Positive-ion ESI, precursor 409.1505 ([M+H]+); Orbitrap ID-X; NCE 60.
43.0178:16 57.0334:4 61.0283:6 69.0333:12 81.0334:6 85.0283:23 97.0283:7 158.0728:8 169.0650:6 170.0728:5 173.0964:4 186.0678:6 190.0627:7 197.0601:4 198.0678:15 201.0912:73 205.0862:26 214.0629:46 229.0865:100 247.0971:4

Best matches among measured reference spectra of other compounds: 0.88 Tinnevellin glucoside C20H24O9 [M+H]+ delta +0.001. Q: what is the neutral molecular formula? C20H24O9. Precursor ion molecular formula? C20H25O9+. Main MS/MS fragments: 229.0865 C14H13O3+, 214.0629 C13H10O3+, 201.0912 C13H13O2+. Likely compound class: Organooxygen compounds. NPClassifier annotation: Polyketides; Naphthalenes; Naphthalenes and derivatives. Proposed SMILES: OC1C(CO)OC(Oc2cc(OC)cc3cc(C)c(C(C)=O)c(O)c23)C(O)C1O. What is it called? Torachrysone 8-O-Glucoside. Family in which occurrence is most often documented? Polygonaceae.
